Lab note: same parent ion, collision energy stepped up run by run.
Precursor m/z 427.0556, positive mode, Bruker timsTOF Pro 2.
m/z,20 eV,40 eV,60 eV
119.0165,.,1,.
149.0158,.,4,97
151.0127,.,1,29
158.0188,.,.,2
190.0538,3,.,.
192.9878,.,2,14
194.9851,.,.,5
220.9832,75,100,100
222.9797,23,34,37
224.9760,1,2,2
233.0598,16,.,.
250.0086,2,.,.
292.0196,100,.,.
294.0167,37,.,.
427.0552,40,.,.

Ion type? [M+H]+
Which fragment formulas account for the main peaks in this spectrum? 292.0196 C14H11ClNO2S+, 192.9878 C10H6ClS+
Formula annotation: C18H19ClN2O4S2
Identify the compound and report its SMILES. O=C(CCNC(=O)c1ccc(-c2ccc(Cl)cc2)s1)NC1CCS(=O)(=O)C1
Identify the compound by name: 3-{[5-(4-chlorophenyl)thiophen-2-yl]formamido}-N-(1,1-dioxo-1lambda6-thiolan-3-yl)propanamide
